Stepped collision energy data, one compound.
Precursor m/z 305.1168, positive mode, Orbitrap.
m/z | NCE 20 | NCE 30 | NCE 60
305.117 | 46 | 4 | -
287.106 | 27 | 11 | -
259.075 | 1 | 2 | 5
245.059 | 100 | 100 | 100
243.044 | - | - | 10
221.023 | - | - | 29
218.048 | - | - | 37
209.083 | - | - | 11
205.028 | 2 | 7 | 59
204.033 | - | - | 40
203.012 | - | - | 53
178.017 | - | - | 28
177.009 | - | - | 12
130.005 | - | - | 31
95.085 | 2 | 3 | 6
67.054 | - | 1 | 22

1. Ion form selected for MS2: [M+H]+
2. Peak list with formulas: 287.106 C15H16ClN4+, 245.059 C12H10ClN4+, 243.044 C12H8ClN4+, 218.048 C11H9ClN3+, 209.083 C12H9N4+, 205.028 C9H6ClN4+, 204.033 C10H7ClN3+, 203.012 C9H4ClN4+
3. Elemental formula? C15H17ClN4O
4. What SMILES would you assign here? CC(O)CC1CCCN1c1nc2cc(Cl)ccn2c1C#N
5. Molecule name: 7-chloro-2-[2-(2-hydroxypropyl)pyrrolidin-1-yl]imidazo[1,2-a]pyridine-3-carbonitrile
